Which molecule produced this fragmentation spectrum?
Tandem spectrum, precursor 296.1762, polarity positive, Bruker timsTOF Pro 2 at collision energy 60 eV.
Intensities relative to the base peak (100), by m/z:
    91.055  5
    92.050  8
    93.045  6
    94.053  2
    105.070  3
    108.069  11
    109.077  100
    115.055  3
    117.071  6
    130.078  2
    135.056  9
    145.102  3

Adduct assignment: [M+H]+. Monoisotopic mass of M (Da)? 295.1685. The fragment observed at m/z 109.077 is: C6H9N2+. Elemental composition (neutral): C18H21N3O. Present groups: urea, benzene ring, pyridine. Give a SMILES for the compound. c1nccc(NC(=O)NC2CC(C)(C)c3ccccc32)c1C. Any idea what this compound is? 3-(3,3-dimethyl-2,3-dihydro-1H-inden-1-yl)-1-(3-methylpyridin-4-yl)urea.
